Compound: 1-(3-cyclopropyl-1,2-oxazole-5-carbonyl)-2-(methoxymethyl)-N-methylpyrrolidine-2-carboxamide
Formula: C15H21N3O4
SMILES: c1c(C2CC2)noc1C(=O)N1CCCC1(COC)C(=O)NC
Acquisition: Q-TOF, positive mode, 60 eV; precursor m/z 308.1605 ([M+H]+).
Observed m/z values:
strong (>30%): 98.060 [C5H8NO+] 82.065 [C5H8N+] 136.040 [C7H6NO2+]
medium (5-30%): 80.050 [C5H6N+] 114.091 [C6H12NO+] 108.044 [C6H6NO+] 100.076 [C5H10NO+] 113.084 [C6H11NO+]
